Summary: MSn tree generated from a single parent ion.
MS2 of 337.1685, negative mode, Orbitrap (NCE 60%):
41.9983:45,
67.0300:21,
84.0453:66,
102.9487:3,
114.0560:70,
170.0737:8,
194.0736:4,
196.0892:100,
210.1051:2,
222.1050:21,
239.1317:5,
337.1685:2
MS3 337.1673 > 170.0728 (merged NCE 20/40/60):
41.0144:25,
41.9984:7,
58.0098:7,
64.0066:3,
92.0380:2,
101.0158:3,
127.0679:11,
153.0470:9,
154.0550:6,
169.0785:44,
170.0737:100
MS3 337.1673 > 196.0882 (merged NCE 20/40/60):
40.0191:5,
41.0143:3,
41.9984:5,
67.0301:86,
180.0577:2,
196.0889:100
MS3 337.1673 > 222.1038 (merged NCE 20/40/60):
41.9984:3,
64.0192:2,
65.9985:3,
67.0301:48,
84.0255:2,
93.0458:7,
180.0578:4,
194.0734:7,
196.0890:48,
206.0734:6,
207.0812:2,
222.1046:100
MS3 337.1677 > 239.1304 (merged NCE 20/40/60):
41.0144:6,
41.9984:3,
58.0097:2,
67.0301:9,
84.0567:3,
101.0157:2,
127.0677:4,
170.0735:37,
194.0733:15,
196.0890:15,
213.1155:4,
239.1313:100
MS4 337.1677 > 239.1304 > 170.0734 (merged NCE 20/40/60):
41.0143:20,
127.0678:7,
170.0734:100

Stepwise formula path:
C16H22FN4O3- -(C2H7FO3)-> C14H15N4-
adduct	[M-H]-
formula	C16H23FN4O3
smiles	CC(C)c1nc(N2CCN(C(=O)C3CCOC3)CC2)[nH]c(=O)c1F
